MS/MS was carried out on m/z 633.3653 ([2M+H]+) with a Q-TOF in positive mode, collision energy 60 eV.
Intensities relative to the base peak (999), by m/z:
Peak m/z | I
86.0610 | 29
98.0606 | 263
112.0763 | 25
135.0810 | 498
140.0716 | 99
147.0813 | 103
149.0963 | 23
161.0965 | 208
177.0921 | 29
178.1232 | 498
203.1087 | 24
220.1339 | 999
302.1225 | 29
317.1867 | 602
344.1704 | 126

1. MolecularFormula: C18H24N2O3
2. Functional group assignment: amide; lactam; methoxy; benzene ring
3. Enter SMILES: c12cc(OC)ccc1CCCCN2C(=O)CC1CCCC(=O)N1
4. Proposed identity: 6-[2-(8-methoxy-2,3,4,5-tetrahydro-1H-1-benzazepin-1-yl)-2-oxoethyl]piperidin-2-one
